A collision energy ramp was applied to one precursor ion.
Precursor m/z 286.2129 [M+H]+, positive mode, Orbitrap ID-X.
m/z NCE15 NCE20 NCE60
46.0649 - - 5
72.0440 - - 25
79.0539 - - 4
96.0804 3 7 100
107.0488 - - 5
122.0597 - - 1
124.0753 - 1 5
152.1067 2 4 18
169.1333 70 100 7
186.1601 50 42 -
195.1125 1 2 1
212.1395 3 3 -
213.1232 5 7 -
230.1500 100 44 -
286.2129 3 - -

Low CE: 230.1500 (C10H20N3O3+) most intense. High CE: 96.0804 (C6H10N+) most intense.
formula	C14H27N3O3
smiles	CN(C)C(=O)C1CCC(N)C(NC(=O)OC(C)(C)C)C1
